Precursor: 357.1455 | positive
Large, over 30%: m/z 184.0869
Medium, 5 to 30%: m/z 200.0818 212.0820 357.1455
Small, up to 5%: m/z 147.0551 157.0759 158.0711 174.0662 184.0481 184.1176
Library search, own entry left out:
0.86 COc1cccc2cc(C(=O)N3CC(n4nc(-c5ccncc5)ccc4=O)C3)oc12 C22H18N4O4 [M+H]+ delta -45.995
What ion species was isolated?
[M+H]+
What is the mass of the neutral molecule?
356.1386
Possible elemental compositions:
C12H20N8O3S (+0.9 ppm), C20H16N6O (-0.9 ppm), C19H26ClFOS (+1.5 ppm), C18H26FO2PS (+2.0 ppm); 37 CHNOPSFCl formulas within 5 ppm
Which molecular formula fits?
C20H16N6O
Precursor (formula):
C20H17N6O+
Total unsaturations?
16
Identify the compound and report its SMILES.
O=c1ccc(-c2ccncc2)nn1C1CN(c2cnc3ccccc3n2)C1
MS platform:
Orbitrap ID-X
Collision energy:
NCE 30%
